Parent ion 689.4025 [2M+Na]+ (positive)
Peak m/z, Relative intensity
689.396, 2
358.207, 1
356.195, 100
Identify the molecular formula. C18H27N3O3. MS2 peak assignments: 356.195 C18H27N3NaO3+. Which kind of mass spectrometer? Bruker timsTOF Pro 2. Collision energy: 20 eV. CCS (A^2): 265.2.
